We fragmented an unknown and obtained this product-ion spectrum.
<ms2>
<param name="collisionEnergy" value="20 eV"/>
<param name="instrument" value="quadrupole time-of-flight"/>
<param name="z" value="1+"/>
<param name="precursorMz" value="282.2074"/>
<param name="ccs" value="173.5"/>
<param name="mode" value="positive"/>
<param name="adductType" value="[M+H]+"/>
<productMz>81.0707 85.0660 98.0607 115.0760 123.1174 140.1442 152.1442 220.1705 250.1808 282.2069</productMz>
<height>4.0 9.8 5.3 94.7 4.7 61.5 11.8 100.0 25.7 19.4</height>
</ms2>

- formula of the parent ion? C16H28NO3+
- Peak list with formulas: 220.1705 C14H22NO+, 140.1442 C9H18N+, 115.0760 C6H11O2+
- What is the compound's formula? C16H27NO3
- Degree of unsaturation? 4
- Does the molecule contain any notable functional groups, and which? amide; methoxy
- Canonical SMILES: C1C(NC(=O)C2(OC)CCOCC2)C1C1CCCCC1
